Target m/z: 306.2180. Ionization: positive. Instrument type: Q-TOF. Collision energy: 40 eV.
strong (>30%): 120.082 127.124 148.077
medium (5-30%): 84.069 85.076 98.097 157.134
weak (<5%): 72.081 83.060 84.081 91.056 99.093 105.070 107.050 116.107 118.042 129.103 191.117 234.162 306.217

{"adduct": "[M+H]+", "formula": "C17H27N3O2", "smiles": "CCC(CO)N1CCN(Cc2ccc(C(=O)NC)cc2)CC1"}
